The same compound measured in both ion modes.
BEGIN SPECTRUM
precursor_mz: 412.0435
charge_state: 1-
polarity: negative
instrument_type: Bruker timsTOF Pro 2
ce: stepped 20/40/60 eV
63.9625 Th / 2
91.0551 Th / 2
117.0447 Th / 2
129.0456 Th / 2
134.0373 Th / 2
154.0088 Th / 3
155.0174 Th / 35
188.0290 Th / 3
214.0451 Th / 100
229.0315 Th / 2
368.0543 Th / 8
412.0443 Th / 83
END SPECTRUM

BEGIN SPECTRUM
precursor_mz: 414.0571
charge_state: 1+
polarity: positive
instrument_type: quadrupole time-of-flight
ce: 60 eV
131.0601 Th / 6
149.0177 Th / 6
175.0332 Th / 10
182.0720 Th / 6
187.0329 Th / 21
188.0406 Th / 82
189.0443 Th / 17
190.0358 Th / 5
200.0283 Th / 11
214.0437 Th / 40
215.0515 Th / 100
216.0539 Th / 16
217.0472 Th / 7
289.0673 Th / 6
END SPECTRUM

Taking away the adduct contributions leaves 413.0508 from 412.0435 as [M-H]-; 413.0498 from 414.0571 as [M+H]+.
Formula	C19H15N3O4S2
Fragments	from the [M-H]- precursor, 368.0543 C18H14N3O2S2-; 214.0451 C11H8N3S-; 155.0174 C7H7O2S-
Smiles	Cc1ccc(C(=O)O)cc1S(=O)(=O)Nc1ccc(-c2cn3ccsc3n2)cc1
